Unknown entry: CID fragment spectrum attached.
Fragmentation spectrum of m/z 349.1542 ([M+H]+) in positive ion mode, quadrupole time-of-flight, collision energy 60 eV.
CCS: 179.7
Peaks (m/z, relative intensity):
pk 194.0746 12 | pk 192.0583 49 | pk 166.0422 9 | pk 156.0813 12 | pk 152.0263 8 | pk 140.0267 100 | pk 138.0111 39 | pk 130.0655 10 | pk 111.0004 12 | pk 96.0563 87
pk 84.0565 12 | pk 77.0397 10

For [M+H]+ the neutral molecule weighs 349.1542 - 1.0073 = 348.1469.
Accurate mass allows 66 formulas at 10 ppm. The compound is C16H21ClN6O (+1.1 ppm, 9 rings plus double bonds).
Main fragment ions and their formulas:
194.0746 C11H13ClN+, loss of C5H9N5O
192.0583 C11H11ClN+, loss of C5H11N5O
140.0267 C7H7ClN+, loss of C9H15N5O
138.0111 C7H5ClN+, loss of C9H17N5O
96.0563 C4H6N3+, loss of C12H16ClN3O
What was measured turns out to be c1ccc(Cl)c(N2CCC(CNC(=O)NCc3nc(C)n[nH]3)C2)c1, i.e. C16H21ClN6O.
